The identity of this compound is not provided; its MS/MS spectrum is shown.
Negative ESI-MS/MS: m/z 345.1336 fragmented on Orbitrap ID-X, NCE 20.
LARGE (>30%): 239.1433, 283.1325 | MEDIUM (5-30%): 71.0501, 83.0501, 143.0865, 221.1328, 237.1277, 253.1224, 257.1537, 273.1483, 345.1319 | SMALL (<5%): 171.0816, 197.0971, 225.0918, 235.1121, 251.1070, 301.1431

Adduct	[M-H]-
Neutral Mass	346.1416
Precursor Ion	C19H21O6-
Fragments	283.1325 C18H19O3-, 273.1483 C17H21O3-, 239.1433 C17H19O-, 221.1328 C17H17-, 143.0865 C11H11-
Formula	C19H22O6
Rdbe	9
Class	Lipids and lipid-like molecules > Prenol lipids > Terpene lactones
Groups	carboxylic acid; lactone; alcohol
Smiles	C=C1CC23CC1(O)CCC2C1=CC2OC(=O)C(C)(C2O)C1C3C(=O)O
Name	Gibberellic Acid 3-Isolactone
